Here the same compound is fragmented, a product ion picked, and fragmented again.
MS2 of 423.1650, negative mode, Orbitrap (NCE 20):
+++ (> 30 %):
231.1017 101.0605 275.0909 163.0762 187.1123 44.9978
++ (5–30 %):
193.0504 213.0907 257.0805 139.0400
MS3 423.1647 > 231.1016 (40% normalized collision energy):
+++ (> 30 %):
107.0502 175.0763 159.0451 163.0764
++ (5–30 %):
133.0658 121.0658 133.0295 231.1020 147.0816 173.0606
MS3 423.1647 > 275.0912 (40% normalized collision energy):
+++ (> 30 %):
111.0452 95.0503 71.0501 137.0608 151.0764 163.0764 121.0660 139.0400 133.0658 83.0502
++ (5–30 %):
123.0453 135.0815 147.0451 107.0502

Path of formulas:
C21H27O9- -(C7H12O6)-> C14H15O3-
C21H27O9- -(C6H12O4)-> C15H15O5-
Question: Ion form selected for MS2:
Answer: [M+HCOO]-
Question: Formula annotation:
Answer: C20H26O7
Question: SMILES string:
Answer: C=C1C(=O)OC2C1CC(=O)C(C)C(O)(C(=O)C=CC)C2OC(=O)C(C)CC
